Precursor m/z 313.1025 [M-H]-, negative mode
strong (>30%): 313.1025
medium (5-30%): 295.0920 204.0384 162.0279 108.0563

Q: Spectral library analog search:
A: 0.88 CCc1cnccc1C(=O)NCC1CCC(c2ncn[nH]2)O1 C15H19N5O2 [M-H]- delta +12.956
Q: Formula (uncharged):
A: C12H13F3N6O
Q: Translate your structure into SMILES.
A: FC(F)(F)c1ccnc(NCC2CCC(c3ncn[nH]3)O2)n1
Q: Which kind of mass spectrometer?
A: Orbitrap ID-X
Q: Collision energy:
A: NCE 20
